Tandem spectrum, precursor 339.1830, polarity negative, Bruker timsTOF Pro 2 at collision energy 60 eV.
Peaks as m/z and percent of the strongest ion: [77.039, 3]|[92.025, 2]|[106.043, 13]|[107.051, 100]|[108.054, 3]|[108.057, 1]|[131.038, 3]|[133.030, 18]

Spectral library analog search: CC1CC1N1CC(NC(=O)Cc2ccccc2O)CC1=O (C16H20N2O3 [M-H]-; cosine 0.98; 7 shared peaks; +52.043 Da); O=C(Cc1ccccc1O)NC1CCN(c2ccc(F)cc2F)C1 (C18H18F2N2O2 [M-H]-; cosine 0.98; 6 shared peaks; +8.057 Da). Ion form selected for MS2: [M-H]-. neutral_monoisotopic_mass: 340.1899. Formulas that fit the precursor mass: C19H24N4O2 (+1.0 ppm), C13H26F2N4O4 (-5.7 ppm), C7H21F5N10 (+9.4 ppm), C14H22F2N8 (-9.6 ppm), C17H34Cl2O2 (-9.7 ppm); 38 CHNOPSFCl formulas within 10 ppm. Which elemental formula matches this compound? C19H24N4O2. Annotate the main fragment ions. 133.030 C8H5O2-, 107.051 C7H7O-, 77.039 C6H5-. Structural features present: amide; phenol; tertiary amine; benzene ring; pyridine; piperazine. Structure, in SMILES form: CN1CCN(c2ncccc2CNC(=O)Cc2ccccc2O)CC1.
